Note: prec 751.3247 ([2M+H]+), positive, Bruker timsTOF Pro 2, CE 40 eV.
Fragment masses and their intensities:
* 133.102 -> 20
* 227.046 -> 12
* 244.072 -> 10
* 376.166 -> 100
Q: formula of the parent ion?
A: C44H43N6O6+
Q: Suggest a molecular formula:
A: C22H21N3O3
Q: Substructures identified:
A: amide, benzene ring, furan, pyrimidine
Q: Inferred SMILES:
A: CCc1ccc(C(C)NC(=O)Cn2cnc3c(oc4ccccc43)c2=O)cc1
